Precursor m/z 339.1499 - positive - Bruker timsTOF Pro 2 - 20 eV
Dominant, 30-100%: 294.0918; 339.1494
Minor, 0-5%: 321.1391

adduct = [M+H]+
formula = C15H22N4O3S
precursor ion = C15H23N4O3S+
fragments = 294.0918 C13H16N3O3S+
groups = amide; sulfonamide; benzene ring; imidazole
smiles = CCNC(=O)CCc1nc2cc(S(=O)(=O)N(C)C)ccc2n1C
name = 3-[5-(dimethylsulfamoyl)-1-methyl-1H-1,3-benzodiazol-2-yl]-N-ethylpropanamide
